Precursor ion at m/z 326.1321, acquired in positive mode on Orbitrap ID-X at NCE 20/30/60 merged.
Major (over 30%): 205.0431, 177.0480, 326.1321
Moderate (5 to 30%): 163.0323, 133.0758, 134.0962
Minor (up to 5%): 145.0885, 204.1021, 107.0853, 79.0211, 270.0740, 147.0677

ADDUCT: [M+H]+
NEUTRAL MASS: 325.1249
FORMULA: C18H19N3OS
SMILES: Cc1ccc2nc(SCC(=O)Nc3ccc(C)c(C)c3)[nH]c2c1
